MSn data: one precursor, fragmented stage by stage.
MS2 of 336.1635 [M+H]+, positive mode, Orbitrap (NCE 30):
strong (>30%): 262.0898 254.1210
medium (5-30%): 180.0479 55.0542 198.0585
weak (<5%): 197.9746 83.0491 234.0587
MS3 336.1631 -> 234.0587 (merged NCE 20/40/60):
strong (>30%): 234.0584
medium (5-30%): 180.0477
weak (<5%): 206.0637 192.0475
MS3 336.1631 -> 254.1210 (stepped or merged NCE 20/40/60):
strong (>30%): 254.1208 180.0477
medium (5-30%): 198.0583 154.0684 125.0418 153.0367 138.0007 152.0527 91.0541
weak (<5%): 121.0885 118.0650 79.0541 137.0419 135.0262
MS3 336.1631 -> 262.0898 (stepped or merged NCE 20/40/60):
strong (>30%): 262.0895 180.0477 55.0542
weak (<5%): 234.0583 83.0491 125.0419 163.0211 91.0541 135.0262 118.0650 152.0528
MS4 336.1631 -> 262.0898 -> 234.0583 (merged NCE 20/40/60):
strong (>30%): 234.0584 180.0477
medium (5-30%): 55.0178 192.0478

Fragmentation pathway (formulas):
C18H26NO3S+ -(C6H14O)-> C12H12NO2S+
C18H26NO3S+ -(C5H6O)-> C13H20NO2S+
C18H26NO3S+ -(C4H10O)-> C14H16NO2S+ -(C2H4)-> C12H12NO2S+
{"formula": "C18H25NO3S", "smiles": "CCCCOC(=O)c1c(NC(=O)C2CCC2)sc2c1CCCC2"}
